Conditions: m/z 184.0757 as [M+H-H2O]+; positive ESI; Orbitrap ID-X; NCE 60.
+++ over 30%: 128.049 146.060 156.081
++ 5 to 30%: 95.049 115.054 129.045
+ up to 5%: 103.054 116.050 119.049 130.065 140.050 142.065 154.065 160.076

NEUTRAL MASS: 201.0790
PRECURSOR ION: C12H10NO+
FRAGMENTS: 156.081 C11H10N+, 154.065 C11H8N+, 142.065 C10H8N+, 140.050 C10H6N+, 128.049 C9H6N+
NEUTRAL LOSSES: CO (carbon monoxide) to 156.081, CH2O (formaldehyde) to 154.065
FORMULA: C12H11NO2
RDBE: 8
GROUPS: carboxylic acid; benzene ring; pyridine
SMILES: OC(=O)CCc1ccc2ccccc2n1
NAME: 2-quinolinepropanoic acid
